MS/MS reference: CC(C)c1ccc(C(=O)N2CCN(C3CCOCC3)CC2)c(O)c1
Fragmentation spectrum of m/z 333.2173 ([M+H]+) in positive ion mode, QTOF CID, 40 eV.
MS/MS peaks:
87.092 <71>, 99.092 <92>, 120.058 <20>, 148.052 <88>, 163.076 <999>, 171.150 <409>.
Ion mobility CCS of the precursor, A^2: 189.8
